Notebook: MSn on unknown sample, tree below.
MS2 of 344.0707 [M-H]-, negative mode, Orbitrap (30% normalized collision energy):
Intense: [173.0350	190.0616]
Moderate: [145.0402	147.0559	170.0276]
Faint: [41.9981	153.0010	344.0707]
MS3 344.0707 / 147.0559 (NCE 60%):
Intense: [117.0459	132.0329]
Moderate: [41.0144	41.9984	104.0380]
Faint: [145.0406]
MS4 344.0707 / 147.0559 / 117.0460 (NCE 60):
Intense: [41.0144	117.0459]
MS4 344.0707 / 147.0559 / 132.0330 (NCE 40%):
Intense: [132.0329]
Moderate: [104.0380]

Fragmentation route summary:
C16H14N3O4S-, minus C8H7NO3S gives C8H7N2O-, minus CH2O gives C7H5N2-
C16H14N3O4S-, minus C8H7NO3S gives C8H7N2O-, minus CH3 gives C7H4N2O-
Question: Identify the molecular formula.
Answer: C16H15N3O4S
Question: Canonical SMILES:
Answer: O=C(O)CC(NC(=O)Cn1c(=O)[nH]c2ccccc21)c1cccs1
